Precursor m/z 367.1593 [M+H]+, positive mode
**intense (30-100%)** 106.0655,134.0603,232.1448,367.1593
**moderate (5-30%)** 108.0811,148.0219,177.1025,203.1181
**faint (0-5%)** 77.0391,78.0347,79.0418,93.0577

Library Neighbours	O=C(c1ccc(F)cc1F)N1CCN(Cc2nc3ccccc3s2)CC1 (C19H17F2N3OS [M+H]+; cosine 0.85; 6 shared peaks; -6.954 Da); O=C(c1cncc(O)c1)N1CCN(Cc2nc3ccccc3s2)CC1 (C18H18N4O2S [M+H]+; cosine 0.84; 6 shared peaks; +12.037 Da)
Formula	C20H22N4OS
Fragments	232.1448 C13H18N3O+; 148.0219 C8H6NS+; 134.0603 C8H8NO+; 108.0811 C7H10N+; 106.0655 C7H8N+
Smiles	CCc1cnccc1C(=O)N1CCN(Cc2nc3ccccc3s2)CC1
Name	2-{[4-(3-ethylpyridine-4-carbonyl)piperazin-1-yl]methyl}-1,3-benzothiazole
Instrument	Bruker timsTOF Pro 2
Collision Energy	stepped 20/40/60 eV
Ccs	197.2
